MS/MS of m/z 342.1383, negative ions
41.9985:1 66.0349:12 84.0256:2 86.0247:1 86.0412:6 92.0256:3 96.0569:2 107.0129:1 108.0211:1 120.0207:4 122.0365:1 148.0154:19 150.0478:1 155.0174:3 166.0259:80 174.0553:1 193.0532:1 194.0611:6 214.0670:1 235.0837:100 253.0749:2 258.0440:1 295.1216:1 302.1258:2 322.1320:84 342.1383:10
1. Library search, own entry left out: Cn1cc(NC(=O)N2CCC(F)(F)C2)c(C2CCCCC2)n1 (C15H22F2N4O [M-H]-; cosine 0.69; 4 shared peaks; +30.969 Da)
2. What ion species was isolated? [M-H]-
3. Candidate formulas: C14H19F2N5O3 (-0.1 ppm), C11H24Cl2FN7 (+0.4 ppm), C18H22N3O2P (+1.8 ppm), C9H19F6N5O2 (+3.7 ppm); 24 CHNOPSFCl formulas within 5 ppm
4. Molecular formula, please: C14H19F2N5O3
5. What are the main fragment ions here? 322.1320 C14H17FN5O3-; 235.0837 C10H11N4O3-; 148.0154 C6H2N3O2-; 120.0207 C5H2N3O-; 92.0256 C4H2N3-; 86.0412 C4H5FN-; 66.0349 C4H4N-
6. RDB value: 7
7. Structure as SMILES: O=C(Cn1cc(NC(=O)N2CCC(F)(F)C2)cn1)N1CCOCC1
8. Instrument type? Orbitrap ID-X
9. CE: NCE 30
